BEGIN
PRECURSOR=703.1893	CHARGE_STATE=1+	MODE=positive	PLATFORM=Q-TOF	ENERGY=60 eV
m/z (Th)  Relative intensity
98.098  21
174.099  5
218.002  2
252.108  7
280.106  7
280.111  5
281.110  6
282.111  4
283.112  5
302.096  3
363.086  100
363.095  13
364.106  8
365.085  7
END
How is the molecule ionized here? [2M+Na]+. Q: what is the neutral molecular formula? C17H16N4O2S. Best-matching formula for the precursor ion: C34H32N8NaO4S2+. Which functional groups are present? amide; benzene ring; thiazole; pyrimidine. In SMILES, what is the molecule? Cc1nc(-c2ncccn2)sc1C(=O)NCCOc1ccccc1. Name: 4-methyl-N-(2-phenoxyethyl)-2-(pyrimidin-2-yl)-1,3-thiazole-5-carboxamide.
